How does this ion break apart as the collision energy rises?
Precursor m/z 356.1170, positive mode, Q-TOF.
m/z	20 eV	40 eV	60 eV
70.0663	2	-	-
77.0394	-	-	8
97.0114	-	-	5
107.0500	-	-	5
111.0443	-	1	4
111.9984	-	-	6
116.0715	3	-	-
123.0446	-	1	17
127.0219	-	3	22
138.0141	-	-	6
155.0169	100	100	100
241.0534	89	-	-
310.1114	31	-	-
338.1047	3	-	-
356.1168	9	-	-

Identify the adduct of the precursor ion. [M+H]+. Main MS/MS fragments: 310.1114 C15H20NO4S+; 241.0534 C11H13O4S+; 155.0169 C7H7O2S+; 127.0219 C6H7OS+. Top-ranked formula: C16H21NO6S. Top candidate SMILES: COc1ccc(S(=O)(=O)CC(C)C(=O)N2CCCC2C(=O)O)cc1.
